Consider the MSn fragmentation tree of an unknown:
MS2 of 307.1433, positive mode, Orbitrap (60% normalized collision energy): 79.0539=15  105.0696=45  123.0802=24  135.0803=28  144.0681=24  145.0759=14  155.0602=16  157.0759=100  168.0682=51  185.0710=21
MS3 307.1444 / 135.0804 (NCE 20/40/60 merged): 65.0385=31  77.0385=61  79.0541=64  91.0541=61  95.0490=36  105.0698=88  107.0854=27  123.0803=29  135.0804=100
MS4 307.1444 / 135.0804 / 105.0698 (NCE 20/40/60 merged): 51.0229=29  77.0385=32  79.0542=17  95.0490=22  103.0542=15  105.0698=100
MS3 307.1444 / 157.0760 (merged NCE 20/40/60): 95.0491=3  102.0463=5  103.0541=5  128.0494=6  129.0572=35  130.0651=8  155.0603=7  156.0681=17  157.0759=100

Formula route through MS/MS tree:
C19H19N2O2+, minus C10H8N2O gives C9H11O+, minus CH2O gives C8H9+
C19H19N2O2+, minus C9H10O2 gives C10H9N2+
adduct: [M+H]+
formula: C19H18N2O2
name: 2-(3,5-dimethylphenoxy)-N-(quinolin-8-yl)acetamide
smiles: Cc1cc(C)cc(OCC(=O)Nc2cccc3cccnc23)c1
